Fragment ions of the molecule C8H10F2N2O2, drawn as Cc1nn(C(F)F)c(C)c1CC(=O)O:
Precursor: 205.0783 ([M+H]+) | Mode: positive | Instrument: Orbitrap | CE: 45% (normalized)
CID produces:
Strong, >30%: m/z 109.0758 159.0728
Medium, 5-30%: m/z 53.0383 155.0814 185.0723
Weak, <5%: m/z 58.0284 68.0492 96.0441 110.0597 137.0710 139.0663 205.0787
